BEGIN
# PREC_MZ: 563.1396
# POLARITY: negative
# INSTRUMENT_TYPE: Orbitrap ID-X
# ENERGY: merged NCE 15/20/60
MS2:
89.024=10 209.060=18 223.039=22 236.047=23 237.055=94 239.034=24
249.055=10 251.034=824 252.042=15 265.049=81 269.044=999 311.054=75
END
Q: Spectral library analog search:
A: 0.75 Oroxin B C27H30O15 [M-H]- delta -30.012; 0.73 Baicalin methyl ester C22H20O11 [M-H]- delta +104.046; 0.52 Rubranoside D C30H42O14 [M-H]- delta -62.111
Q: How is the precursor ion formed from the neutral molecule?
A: [M-H]-
Q: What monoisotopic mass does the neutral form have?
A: 564.1479
Q: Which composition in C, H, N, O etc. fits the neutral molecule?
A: C26H28O14
Q: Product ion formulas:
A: 269.044 C15H9O5-; 251.034 C15H7O4-; 237.055 C15H9O3-
Q: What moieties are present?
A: ketone, phenol, alcohol, glycoside, benzene ring
Q: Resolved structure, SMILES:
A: O=C1c2ccccc2C(=O)c2c1cc(OC1OC(COC3OCC(O)C(O)C3O)C(O)C(O)C1O)c(CO)c2O
Q: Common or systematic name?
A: Lucidin-3-O-primveroside
Q: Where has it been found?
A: Rubia tinctorum, Rubia yunnanensis, Rubia wallichiana and 7 more
